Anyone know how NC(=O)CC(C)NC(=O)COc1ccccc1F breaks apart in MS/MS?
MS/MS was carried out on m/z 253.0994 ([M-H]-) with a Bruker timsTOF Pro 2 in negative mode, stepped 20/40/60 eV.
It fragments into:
168.0459:13 148.0398:33[C8H6NO2-] 142.0507:33[C6H8NO3-] 120.0444:6[C7H6NO-] 118.0287:6[C7H4NO-] 116.0346:8 111.0249:100[C6H4FO-] 110.0411:60 91.0186:10[C6H3O-] 90.0350:8 85.0290:4[C4H5O2-] 74.0249:40[C2H4NO2-]
CCS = 157.2
